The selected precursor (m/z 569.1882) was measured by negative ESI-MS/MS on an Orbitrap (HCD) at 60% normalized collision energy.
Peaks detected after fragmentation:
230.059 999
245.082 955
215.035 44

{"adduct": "[M-H]-", "fragments": "245.082 C14H13O4-; 230.059 C13H10O4-", "formula": "C26H34O14", "class": "Organic oxygen compounds / Organooxygen compounds", "np_class": "Polyketides / Naphthalenes", "smiles": "COc1cc(OC2OC(COC3OC(CO)C(O)C(O)C3O)C(O)C(O)C2O)c2c(O)c(C(C)=O)c(C)cc2c1", "name": "Torachrysone gentiobioside", "main_family": "Fabaceae"}
